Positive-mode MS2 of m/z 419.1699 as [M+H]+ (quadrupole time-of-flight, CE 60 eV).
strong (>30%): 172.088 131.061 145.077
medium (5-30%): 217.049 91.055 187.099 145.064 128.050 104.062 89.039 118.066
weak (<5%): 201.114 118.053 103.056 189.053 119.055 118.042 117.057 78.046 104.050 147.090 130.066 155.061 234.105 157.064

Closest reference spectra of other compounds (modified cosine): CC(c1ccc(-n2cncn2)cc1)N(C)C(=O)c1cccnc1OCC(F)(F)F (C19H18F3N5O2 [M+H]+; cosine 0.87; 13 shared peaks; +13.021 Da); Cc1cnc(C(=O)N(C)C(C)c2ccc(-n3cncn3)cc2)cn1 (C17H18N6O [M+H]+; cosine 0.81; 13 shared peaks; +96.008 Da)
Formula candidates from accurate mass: C21H21F3N4O2 (+2.3 ppm), C16H30ClF2N2O4P (+6.3 ppm), C16H32FO7PS (+8.6 ppm); 161 CHNOPSFCl formulas within 10 ppm
Predicted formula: C21H21F3N4O2
Fragment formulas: 145.064 C10H9O+; 128.050 C9H6N+; 91.055 C7H7+
Can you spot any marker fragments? 91.055 = benzyl/tropylium
Proposed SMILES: CC(c1ccc(-n2cncn2)cc1)N(C)C(=O)c1ccc(COCC(F)(F)F)cc1
